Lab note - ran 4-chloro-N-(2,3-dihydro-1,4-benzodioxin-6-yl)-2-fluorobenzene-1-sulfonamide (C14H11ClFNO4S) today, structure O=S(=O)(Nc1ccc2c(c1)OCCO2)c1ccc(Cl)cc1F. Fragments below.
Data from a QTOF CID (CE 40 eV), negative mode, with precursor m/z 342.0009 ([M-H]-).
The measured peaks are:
[128.9915:28] "C6H3ClF-"
[192.9531:6] "C6H3ClFO2S-"
[194.0225:3]
[202.0058:3]
[222.9962:3]
[237.9738:21]
[265.9691:100]
[291.9847:6]
[293.9645:44] "C12H5ClNO4S-"
[313.9698:10] "C12H6ClFNO4S-"
